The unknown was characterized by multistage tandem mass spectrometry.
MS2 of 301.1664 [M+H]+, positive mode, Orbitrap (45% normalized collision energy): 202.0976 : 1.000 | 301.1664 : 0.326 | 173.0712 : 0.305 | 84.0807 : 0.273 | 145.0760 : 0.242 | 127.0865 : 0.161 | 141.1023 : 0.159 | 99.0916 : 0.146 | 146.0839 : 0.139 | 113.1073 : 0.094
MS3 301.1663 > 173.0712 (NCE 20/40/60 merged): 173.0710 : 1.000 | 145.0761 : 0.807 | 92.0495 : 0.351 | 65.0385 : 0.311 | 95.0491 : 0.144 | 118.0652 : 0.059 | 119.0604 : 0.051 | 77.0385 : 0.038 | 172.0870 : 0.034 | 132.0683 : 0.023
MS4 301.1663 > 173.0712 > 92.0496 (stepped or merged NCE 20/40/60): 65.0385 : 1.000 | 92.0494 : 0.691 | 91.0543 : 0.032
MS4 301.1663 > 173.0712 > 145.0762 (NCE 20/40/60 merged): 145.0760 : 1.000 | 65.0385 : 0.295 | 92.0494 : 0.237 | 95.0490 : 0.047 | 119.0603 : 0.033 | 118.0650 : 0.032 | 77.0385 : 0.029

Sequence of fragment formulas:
C16H21N4O2+ -(C6H12N2O)-> C10H9N2O+ -(C4H3NO)-> C6H6N+
C16H21N4O2+ -(C6H12N2O)-> C10H9N2O+ -(CO)-> C9H9N2+
FORMULA: C16H20N4O2
SMILES: Cc1nc2ccccc2n1CC(=O)N1CC(=O)NCC1(C)C
